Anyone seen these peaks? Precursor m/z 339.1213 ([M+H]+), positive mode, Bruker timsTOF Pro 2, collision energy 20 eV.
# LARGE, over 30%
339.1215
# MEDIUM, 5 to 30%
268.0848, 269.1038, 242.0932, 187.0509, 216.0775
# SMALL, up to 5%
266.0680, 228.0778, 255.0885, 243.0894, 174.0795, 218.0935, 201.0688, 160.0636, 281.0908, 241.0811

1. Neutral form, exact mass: 338.1127
2. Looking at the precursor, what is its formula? C16H15N6O3+
3. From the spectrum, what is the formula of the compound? C16H14N6O3
4. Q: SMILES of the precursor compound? n1c(C2CC2)cc(-c2nc(Cc3noc(C)n3)no2)c2c(C)noc12
